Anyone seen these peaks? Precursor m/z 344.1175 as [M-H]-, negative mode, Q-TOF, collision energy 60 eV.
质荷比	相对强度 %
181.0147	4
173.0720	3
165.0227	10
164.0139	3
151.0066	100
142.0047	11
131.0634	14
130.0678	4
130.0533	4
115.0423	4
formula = C18H20ClN3O2
smiles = O=C(CCc1cccnc1)Nc1cccc(Cl)c1N1CCOCC1
